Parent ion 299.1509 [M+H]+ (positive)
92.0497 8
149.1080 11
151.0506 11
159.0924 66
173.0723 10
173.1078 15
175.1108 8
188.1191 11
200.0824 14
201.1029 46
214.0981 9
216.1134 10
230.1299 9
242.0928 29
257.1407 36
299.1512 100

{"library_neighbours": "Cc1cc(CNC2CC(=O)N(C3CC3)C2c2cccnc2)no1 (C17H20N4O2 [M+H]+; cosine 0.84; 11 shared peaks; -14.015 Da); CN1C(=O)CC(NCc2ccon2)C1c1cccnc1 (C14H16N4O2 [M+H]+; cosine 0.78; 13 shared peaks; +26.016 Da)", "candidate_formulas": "C8H20ClFN8O (+1.2 ppm), C16H18N4O2 (+2.2 ppm), C15H23ClN2O2 (-4.0 ppm), C8H22N6O4S (+4.4 ppm); 28 CHNOPSFCl formulas within 10 ppm", "formula": "C16H18N4O2", "smiles": "O=C1CC(NCc2ccon2)C(c2cccnc2)N1C1CC1", "instrument": "Bruker timsTOF Pro 2", "collision_energy": "20 eV", "ccs": "170.9"}
